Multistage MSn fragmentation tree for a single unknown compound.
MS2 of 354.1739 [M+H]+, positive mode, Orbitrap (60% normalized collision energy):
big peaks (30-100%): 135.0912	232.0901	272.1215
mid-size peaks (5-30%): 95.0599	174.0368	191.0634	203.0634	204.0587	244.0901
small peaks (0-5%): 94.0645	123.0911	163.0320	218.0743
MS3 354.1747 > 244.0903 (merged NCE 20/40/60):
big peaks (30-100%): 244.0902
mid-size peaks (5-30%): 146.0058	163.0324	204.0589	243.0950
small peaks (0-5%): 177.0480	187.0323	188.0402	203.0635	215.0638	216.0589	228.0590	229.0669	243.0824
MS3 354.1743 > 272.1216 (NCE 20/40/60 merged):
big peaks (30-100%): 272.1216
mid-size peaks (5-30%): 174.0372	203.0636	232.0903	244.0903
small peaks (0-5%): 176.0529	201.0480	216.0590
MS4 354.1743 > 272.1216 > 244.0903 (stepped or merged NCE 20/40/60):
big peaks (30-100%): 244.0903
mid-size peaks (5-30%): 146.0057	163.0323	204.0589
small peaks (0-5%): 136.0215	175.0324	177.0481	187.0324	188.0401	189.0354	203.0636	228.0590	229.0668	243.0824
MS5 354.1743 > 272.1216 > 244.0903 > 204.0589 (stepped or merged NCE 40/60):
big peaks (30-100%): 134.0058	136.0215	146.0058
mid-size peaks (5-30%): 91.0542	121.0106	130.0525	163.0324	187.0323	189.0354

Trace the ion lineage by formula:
C19H24N5S+ -(C6H10N2)-> C13H14N3S+
C19H24N5S+ -(C4H6N2)-> C15H18N3S+ -(C2H4)-> C13H14N3S+ -(C3H4)-> C10H10N3S+
- Formula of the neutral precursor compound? C19H23N5S
- SMILES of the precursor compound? Cc1cnn(CC2CN(c3nc(C)nc4sc5c(c34)CCCC5)C2)c1
